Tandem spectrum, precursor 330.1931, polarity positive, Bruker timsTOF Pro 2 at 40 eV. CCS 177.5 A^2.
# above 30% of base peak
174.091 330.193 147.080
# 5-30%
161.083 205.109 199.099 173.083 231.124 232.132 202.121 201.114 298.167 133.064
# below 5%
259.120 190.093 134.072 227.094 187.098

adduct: [M+H]+
neutral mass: 329.1852
candidate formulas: C17H23N5O2 (+2.0 ppm), C9H27N7O4S (+3.9 ppm), C12H21F2N9 (-9.0 ppm), C14H24F5N3 (-9.8 ppm); 26 CHNOPSFCl formulas within 10 ppm
formula: C17H23N5O2
fragments: 298.167 C16H20N5O+, 231.124 C12H15N4O+, 205.109 C10H13N4O+, 201.114 C11H13N4+, 199.099 C11H11N4+, 173.083 C9H9N4+, 161.083 C8H9N4+, 133.064 C9H9O+
smiles: COC1CC(C(=O)N2CCCC2)N(c2ccnc3c2cnn3C)C1
